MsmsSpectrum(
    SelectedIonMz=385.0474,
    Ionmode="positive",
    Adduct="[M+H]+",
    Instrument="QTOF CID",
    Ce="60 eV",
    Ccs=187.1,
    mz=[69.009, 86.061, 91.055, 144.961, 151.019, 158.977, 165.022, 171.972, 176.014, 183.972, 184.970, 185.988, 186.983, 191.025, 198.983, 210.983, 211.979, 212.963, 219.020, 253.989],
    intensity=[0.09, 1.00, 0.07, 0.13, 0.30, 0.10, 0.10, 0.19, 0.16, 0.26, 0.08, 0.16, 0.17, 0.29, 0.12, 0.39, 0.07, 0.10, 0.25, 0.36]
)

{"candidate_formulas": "C19H5FN6O3 (-1.5 ppm), C13H19Cl2N2O5P (-1.9 ppm), C15H14Cl2N4O4 (+2.4 ppm), C10H12F3N6O3PS (+5.2 ppm), C16H15Cl2FN4S (+5.9 ppm); 222 CHNOPSFCl formulas within 10 ppm", "formula": "C15H14Cl2N4O4", "groups": "carboxylic acid; urea; benzene ring; morpholine; pyrazole; aryl chloride", "smiles": "O=C(O)C1CN(C(=O)Nc2ccn(-c3ccc(Cl)cc3Cl)n2)CCO1"}
